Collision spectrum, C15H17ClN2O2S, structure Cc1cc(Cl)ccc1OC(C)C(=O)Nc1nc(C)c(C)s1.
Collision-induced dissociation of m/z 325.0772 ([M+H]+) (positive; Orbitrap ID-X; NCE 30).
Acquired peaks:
128.040 81
129.048 25
141.060 2
155.027 7
155.063 100
169.041 3
183.058 2
184.066 63
325.074 7
